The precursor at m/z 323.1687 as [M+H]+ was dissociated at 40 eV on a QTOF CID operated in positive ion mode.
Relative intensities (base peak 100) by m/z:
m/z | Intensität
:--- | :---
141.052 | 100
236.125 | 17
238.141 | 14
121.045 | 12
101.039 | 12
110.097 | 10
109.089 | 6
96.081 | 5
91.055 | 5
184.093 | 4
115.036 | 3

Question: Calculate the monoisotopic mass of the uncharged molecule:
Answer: 322.1605
Question: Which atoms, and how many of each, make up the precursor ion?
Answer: C16H21F2N4O+
Question: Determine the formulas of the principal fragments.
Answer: 238.141 C14H18F2N+; 236.125 C14H16F2N+; 141.052 C8H7F2+
Question: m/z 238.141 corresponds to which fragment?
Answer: C14H18F2N+
Question: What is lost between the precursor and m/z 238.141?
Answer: C2H3N3O
Question: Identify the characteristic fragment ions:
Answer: 91.055 = benzyl/tropylium
Question: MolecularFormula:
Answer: C16H20F2N4O
Question: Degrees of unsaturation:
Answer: 8
Question: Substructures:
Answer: alcohol, tertiary amine, benzene ring, piperidine, aryl fluoride
Question: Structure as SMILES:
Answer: OC1(Cn2ccnn2)CCCN(CCc2ccc(F)c(F)c2)C1
